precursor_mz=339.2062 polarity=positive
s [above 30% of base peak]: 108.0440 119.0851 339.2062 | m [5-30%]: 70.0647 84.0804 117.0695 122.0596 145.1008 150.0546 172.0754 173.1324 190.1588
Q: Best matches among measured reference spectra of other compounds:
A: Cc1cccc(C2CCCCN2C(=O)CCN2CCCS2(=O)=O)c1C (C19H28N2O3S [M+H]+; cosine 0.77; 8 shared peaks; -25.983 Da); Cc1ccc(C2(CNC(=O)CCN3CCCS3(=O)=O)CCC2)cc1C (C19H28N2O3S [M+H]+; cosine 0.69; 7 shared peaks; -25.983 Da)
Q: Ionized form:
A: [M+H]+
Q: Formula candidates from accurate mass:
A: C18H30ClF3 (+0.3 ppm), C13H30N4O4S (+0.4 ppm), C21H26N2O2 (-1.5 ppm); 15 CHNOPSFCl formulas within 5 ppm
Q: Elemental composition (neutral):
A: C21H26N2O2
Q: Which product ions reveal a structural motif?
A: 84.0804 = tetrahydropyridinium (piperidine type)
Q: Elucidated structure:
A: C1CCN(C(=O)CCc2ccc(=O)[nH]c2)CC1c1ccc(CC)cc1
Q: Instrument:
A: Orbitrap ID-X
Q: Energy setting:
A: NCE 20/45/60 merged
